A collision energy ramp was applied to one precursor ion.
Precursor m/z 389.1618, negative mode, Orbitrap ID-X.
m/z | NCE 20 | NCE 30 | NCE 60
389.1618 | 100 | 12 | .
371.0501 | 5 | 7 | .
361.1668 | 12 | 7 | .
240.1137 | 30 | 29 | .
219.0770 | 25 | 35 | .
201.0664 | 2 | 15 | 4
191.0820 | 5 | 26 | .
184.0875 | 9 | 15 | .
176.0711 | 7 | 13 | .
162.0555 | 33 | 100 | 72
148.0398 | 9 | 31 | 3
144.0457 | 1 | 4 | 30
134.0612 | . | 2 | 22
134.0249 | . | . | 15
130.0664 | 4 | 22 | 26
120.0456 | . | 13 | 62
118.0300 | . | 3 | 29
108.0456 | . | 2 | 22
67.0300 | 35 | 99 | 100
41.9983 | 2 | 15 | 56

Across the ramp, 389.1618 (C22H21N4O3-) is the base peak at the low end and 67.0300 (C3H3N2-) at the high end.
Precursor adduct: [M-H]-. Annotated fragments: 361.1668 C21H21N4O2-, 219.0770 C11H11N2O3-, 201.0664 C11H9N2O2-, 191.0820 C10H11N2O2-, 184.0875 C11H10N3-, 176.0711 C10H10NO2-, 162.0555 C9H8NO2-, 148.0398 C8H6NO2-. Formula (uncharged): C22H22N4O3. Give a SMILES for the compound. CC1Oc2ccccc2N(CC(=O)NCc2ccccc2Cn2ccnc2)C1=O.
